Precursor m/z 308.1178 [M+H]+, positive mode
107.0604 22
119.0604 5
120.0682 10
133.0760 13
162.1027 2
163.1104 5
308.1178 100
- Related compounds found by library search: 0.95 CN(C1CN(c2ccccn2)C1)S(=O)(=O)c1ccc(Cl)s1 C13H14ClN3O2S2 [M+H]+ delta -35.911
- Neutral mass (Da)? 307.1103
- Give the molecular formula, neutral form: C13H17N5O2S
- Top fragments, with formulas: 133.0760 C8H9N2+; 120.0682 C7H8N2+; 107.0604 C6H7N2+
- Double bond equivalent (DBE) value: 8
- Can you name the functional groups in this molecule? sulfonamide; pyridine; pyrazole
- Predicted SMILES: c1nn(C)cc1S(=O)(=O)N(C)C1CN(c2ccccn2)C1
- Which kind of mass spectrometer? Orbitrap ID-X
- Which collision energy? NCE 20%
